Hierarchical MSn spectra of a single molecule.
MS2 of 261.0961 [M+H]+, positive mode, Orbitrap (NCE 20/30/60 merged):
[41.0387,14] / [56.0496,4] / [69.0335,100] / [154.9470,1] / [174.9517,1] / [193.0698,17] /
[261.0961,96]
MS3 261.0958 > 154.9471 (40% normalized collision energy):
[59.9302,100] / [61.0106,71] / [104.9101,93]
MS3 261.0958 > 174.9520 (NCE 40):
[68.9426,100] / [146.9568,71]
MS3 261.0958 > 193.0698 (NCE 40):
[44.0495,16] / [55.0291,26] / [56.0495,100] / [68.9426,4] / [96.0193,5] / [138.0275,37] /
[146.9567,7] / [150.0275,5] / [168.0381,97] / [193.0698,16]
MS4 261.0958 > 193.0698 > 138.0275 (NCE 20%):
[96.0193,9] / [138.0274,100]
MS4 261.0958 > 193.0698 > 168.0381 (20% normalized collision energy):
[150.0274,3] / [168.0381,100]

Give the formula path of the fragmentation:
C10H12F3N4O+ -(C4H4O)-> C6H8F3N4+ -(C3H5N)-> C3H3F3N3+
FORMULA: C10H11F3N4O
SMILES: O=C(C1CC1)N1CCn2c(nnc2C(F)(F)F)C1
